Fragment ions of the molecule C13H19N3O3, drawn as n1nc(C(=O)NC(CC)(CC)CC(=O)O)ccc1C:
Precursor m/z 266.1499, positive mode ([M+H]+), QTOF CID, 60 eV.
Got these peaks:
- S > 30 %: 95.061 [C5H7N2+]	93.045 [C5H5N2+]
- M 5–30 %: 138.068 [C6H8N3O+]	121.040 [C6H5N2O+]	120.056 [C6H6N3+]	78.035 [C5H4N+]	66.035 [C4H4N+]	65.039 [C5H5+]
Ion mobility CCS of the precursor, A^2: 161.6
